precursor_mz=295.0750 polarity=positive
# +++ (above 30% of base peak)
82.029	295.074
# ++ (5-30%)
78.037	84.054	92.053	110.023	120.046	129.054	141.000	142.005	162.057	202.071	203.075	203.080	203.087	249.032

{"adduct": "[M+H]+", "candidate_formulas": "C13H14N2O4S (+1.0 ppm), C12H16ClFO5 (+2.4 ppm), C14H7FN6O (+4.0 ppm), C14H15FN2S2 (+5.6 ppm), C11H13F3N2O2S (+9.3 ppm); 58 CHNOPSFCl formulas within 10 ppm", "formula": "C13H14N2O4S", "smiles": "CCS(=O)(=O)c1ccc(NC(=O)c2cc(C)no2)cc1", "name": "N-[4-(ethanesulfonyl)phenyl]-3-methyl-1,2-oxazole-5-carboxamide", "instrument": "Bruker timsTOF Pro 2", "collision_energy": "20/40/60 eV combined", "ccs": "188.3"}
